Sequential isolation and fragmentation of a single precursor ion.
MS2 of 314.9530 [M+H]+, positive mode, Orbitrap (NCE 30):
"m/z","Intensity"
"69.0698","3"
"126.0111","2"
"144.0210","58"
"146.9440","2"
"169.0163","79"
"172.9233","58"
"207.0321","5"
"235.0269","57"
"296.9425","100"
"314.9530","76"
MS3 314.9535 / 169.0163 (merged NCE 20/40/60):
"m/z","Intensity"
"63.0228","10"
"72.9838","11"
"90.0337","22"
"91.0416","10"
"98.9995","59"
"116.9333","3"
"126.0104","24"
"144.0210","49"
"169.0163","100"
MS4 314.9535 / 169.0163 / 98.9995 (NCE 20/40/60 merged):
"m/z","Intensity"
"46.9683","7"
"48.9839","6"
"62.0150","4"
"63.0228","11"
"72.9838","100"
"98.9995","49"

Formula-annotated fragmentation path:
C11H9BrClN2O2+, minus C4H3BrO gives C7H6ClN2O+
1. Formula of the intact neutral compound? C11H8BrClN2O2
2. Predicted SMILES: Cc1nc(NC(=O)c2ccc(Br)o2)ccc1Cl
